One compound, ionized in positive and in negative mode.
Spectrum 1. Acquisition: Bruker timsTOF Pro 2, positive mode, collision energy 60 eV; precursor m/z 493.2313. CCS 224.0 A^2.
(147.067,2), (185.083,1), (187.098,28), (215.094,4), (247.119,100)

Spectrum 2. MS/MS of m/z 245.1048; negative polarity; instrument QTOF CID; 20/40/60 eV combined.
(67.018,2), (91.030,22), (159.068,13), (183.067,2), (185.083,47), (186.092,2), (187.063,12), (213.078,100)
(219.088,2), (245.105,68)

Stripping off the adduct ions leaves 246.1120 from 493.2313 as [2M+H]+, 246.1121 from 245.1048 as [M-H]-.
Formula: C12H14N4O2
Fragments: from the [2M+H]+ precursor, 247.119 C12H15N4O2+, 215.094 C11H11N4O+, 187.098 C10H11N4+
Smiles: C1CC(C(=O)OC)Cc2nnc(-c3ccc[nH]3)n21
